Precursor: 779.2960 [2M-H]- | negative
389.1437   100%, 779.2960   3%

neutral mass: 390.1503
formula: C19H20F2N4O3
instrument: Bruker timsTOF Pro 2
collision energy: 20 eV
ccs: 258.6
